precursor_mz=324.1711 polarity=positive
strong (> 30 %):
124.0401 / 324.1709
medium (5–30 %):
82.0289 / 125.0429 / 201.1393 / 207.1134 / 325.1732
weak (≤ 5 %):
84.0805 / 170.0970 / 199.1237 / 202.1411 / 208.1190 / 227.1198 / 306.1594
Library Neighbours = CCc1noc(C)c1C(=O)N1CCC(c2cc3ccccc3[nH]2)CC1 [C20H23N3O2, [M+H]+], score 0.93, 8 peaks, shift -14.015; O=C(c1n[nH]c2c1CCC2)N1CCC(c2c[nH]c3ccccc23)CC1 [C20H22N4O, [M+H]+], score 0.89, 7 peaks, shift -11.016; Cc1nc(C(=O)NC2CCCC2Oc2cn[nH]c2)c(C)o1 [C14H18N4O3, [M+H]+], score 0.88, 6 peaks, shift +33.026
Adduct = [M+H]+
Formula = C19H21N3O2
Fragments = 207.1134 C11H15N2O2+; 201.1393 C13H17N2+; 124.0401 C6H6NO2+; 82.0289 C4H4NO+
Name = 3-[1-(3,5-dimethyl-1,2-oxazole-4-carbonyl)piperidin-4-yl]-1H-indole
Smiles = Cc1noc(C)c1C(=O)N1CCC(c2c[nH]c3ccccc23)CC1
Instrument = Bruker timsTOF Pro 2
Collision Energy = 20 eV
Ccs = 182.6
